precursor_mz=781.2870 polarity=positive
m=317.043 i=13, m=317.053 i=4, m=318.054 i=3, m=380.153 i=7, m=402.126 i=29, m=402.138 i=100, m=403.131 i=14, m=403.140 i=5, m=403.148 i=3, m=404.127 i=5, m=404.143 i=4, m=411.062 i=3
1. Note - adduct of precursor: [2M+Na]+
2. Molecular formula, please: C17H22FN5O2S
3. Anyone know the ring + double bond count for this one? 9
4. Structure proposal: c1(-c2nnc3n2CC(NS(=O)(=O)N2CCCCC2)CC3)ccc(F)cc1
5. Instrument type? Bruker timsTOF Pro 2
6. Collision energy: 40 eV
7. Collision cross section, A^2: 271.1
